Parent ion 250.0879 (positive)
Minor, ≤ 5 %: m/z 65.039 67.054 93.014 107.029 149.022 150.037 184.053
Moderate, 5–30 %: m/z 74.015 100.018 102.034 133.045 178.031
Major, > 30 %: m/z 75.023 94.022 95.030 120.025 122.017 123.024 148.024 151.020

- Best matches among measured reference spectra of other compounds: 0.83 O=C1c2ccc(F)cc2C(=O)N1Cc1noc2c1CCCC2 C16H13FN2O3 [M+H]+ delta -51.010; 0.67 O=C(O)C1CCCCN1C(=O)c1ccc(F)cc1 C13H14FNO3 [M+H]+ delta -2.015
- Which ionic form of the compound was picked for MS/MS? [M+H]+
- Molecular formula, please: C13H12FNO3
- Give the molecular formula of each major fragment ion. 123.024 C7H4FO+; 122.017 C7H3FO+; 120.025 C7H3FN+; 95.030 C6H4F+; 75.023 C6H3+
- Give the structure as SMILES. O=C1c2ccc(F)cc2C(=O)N1CC1CCOC1
- Instrument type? Bruker timsTOF Pro 2
- Which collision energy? 60 eV
- CCS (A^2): 147.9
